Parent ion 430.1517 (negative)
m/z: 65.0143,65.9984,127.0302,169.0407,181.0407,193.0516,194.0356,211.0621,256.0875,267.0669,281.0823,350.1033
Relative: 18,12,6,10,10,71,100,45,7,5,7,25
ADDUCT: [M+HCOO]-
FORMULA: C22H19N5O2
NAME: Acumapimod
SMILES: C1CC1NC(=O)c1ccc(C)c(-n2ncc(C(=O)c3cccc(C#N)c3)c2N)c1
INSTRUMENT: Orbitrap ID-X
COLLISION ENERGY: NCE 60
